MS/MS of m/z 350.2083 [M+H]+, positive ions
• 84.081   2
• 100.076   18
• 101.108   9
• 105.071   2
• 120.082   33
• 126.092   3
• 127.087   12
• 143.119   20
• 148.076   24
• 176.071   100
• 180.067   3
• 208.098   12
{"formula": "C18H27N3O4", "fragments": "176.071 C10H10NO2+, 148.076 C9H10NO+, 143.119 C7H15N2O+, 120.082 C8H10N+, 100.076 C5H10NO+", "smiles": "CCCc1c(C(=O)N2CCCN(C(C)=O)CC2)[nH]c(C)c1C(=O)OC", "instrument": "Bruker timsTOF Pro 2", "collision_energy": "40 eV", "ccs": "183.4"}
